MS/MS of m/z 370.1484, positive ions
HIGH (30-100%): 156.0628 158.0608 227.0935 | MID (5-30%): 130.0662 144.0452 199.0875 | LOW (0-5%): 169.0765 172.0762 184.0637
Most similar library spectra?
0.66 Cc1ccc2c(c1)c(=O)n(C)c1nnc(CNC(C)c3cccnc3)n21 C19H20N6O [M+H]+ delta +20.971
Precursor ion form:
[M+H]+
Possible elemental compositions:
C19H17F2N5O (+2.7 ppm), C21H23NO3S (+3.4 ppm), C14H17F6N5 (+6.3 ppm); 79 CHNOPSFCl formulas within 10 ppm
Give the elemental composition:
C19H17F2N5O
Major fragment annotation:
227.0935 C12H11N4O+, 156.0628 C8H8F2N+
Candidate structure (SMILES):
Cc1ccc2c(c1)c(=O)n(C)c1nnc(CN(C)c3c(F)cccc3F)n21
Annotated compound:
1-{[(2,6-difluorophenyl)(methyl)amino]methyl}-4,7-dimethyl-4H,5H-[1,2,4]triazolo[4,3-a]quinazolin-5-one
Instrument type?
Bruker timsTOF Pro 2
Energy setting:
40 eV
CCS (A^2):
184.9
